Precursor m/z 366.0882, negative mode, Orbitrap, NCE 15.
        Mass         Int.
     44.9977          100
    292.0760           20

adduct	[M+HCOO]-
candidate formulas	C14H21Cl2NO3 (+0.5 ppm), C13H15N5O3S (+1.4 ppm), C9H14F2N7O2P (-4.6 ppm); 34 CHNOPSFCl formulas within 5 ppm
formula	C13H15N5O3S
smiles	CS(=O)(=O)C1CCN(C(=O)c2ccccc2-n2cnnn2)C1
